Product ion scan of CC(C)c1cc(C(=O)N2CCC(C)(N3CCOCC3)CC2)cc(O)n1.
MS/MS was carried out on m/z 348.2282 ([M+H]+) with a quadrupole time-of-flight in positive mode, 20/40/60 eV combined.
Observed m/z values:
mz,intensity,formula
88.076,10,C4H10NO+
100.076,5,C5H10NO+
136.076,8,C8H10NO+
164.071,37,C9H10NO2+
181.098,6,C9H13N2O2+
193.098,12,C10H13N2O2+
261.161,100,C15H21N2O2+
348.229,23,C19H30N3O3+
Collision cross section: 187.7
